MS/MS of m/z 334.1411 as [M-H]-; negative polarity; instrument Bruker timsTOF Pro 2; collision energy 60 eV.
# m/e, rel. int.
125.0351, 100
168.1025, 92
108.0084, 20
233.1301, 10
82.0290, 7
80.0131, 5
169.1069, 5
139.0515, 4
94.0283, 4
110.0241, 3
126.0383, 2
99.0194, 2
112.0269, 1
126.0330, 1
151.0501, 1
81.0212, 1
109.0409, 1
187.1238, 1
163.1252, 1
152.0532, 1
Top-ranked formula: C16H21N3O5. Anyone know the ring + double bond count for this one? 8. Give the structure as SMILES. Cn1c(=O)ccn(CC(=O)N2C(C(=O)O)CC3CCCCC32)c1=O.
